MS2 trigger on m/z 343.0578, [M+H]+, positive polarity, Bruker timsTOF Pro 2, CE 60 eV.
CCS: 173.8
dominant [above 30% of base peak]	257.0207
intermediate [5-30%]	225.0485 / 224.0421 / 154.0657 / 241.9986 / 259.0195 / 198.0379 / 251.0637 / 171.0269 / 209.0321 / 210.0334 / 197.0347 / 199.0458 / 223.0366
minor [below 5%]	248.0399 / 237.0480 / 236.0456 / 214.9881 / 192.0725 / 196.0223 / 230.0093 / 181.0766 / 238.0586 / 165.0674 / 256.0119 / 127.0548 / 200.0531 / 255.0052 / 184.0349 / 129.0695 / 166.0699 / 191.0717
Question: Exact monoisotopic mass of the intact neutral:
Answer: 342.0497
Question: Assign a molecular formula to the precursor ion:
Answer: C17H15N2O2S2+
Question: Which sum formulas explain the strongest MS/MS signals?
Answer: 257.0207 C13H9N2S2+, 241.9986 C12H6N2S2+, 225.0485 C13H9N2S+, 196.0223 C12H6NS+
Question: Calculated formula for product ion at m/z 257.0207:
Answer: C13H9N2S2+
Question: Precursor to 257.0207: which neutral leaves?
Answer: C4H6O2
Question: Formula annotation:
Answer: C17H14N2O2S2
Question: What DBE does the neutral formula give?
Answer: 12
Question: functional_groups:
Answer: lactone; thioether; benzene ring; thiophene; pyrimidine
Question: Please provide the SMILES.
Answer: Cc1ccc(-c2csc3ncnc(SC4CCOC4=O)c23)cc1
